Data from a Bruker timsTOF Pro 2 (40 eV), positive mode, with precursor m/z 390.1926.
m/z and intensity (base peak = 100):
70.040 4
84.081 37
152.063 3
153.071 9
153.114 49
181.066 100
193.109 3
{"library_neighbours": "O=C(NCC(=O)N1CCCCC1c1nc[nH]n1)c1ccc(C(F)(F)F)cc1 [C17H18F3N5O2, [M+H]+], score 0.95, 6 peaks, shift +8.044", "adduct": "[M+H]+", "formula": "C22H23N5O2", "precursor_ion": "C22H24N5O2+", "fragments": "181.066 C13H9O+, 153.114 C7H13N4+, 84.081 C5H10N+", "diagnostic_ions": "84.081 = tetrahydropyridinium (piperidine type)", "smiles": "O=C(NCC(=O)N1CCCCC1c1nc[nH]n1)c1ccc(-c2ccccc2)cc1"}
